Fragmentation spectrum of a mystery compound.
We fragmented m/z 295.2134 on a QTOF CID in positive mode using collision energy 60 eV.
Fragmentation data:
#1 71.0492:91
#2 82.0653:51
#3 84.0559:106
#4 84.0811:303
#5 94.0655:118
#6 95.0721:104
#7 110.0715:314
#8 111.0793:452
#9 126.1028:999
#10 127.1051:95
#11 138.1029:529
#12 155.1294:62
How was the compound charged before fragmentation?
[M+H]+
Which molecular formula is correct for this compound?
C15H26N4O2
Which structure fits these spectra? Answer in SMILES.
CCC1OCCCC1C(=O)NCc1nnc(C(C)C)n1C
